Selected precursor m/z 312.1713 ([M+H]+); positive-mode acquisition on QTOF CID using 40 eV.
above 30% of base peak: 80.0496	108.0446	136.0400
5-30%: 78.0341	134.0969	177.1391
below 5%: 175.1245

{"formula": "C18H21N3O2", "smiles": "Cc1ccccc1N1CCN(C(=O)Cn2ccccc2=O)CC1", "name": "1-{2-[4-(2-methylphenyl)piperazin-1-yl]-2-oxoethyl}-1,2-dihydropyridin-2-one"}
